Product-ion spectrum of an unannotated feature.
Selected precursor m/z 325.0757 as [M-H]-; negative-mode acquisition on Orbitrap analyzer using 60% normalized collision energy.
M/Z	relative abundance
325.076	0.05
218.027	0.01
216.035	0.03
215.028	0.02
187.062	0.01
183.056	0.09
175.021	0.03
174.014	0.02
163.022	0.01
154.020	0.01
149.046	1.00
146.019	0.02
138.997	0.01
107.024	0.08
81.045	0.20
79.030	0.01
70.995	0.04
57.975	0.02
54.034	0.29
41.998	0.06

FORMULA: C16H14N4O2S
SMILES: CC(=O)c1sc(NC(=O)c2ccnn2C)nc1-c1ccccc1
